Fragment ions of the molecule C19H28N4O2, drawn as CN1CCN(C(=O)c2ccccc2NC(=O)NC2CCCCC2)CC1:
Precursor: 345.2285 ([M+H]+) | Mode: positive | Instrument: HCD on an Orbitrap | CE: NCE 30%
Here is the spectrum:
[101.1069,21%] (C5H13N2+); [120.0440,100%] (C7H6NO+); [146.0234,6%] (C8H4NO2+); [163.0499,5%] (C8H7N2O2+); [220.1446,86%] (C12H18N3O+); [237.1122,4%]; [245.1296,4%]; [246.1239,28%] (C13H16N3O2+)
